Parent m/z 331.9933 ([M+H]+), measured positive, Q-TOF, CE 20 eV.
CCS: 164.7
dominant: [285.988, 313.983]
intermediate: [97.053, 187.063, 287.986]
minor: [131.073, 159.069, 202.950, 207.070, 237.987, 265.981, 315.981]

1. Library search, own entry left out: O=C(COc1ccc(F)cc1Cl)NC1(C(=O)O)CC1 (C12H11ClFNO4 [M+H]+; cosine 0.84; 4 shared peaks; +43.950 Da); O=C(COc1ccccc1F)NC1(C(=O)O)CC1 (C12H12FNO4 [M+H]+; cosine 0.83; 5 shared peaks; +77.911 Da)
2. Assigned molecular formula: C12H11BrFNO4
3. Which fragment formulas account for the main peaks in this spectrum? 313.983 C12H10BrFNO3+; 285.988 C11H10BrFNO2+; 202.950 C7H5BrFO+; 97.053 C5H7NO+
4. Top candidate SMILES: O=C(COc1ccc(Br)cc1F)NC1(C(=O)O)CC1
